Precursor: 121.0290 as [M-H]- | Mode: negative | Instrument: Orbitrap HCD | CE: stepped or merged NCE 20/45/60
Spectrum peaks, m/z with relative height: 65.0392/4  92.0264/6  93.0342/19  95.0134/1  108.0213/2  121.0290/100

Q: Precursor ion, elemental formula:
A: C7H5O2-
Q: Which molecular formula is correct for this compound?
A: C7H6O2
Q: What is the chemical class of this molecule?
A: Carbonyl compounds
Q: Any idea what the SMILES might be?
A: O=Cc1cccc(O)c1
Q: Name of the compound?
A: 3-hydroxybenzaldehyde
